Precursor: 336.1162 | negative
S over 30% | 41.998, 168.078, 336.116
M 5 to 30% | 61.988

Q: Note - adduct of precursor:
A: [M-H]-
Q: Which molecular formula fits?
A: C16H17F2N3O3
Q: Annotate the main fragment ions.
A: 168.078 C7H10N3O2-; 41.998 CNO-
Q: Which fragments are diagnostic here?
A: 41.998 = cyanate
Q: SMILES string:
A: O=C(CCc1cccc(F)c1F)N1CCCC(c2n[nH]c(=O)o2)C1
Q: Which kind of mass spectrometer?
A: Orbitrap ID-X, MSn scans merged into one pseudo-MS2
Q: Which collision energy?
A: stepped or merged NCE 20/30/40/60
